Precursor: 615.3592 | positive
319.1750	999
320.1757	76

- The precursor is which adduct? [2M+Na]+
- Best-fit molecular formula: C14H24N4O3
- Peak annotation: 319.1750 C14H24N4NaO3+
- Instrument: Bruker timsTOF Pro 2
- Which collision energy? 20 eV
- Collision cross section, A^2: 264.4
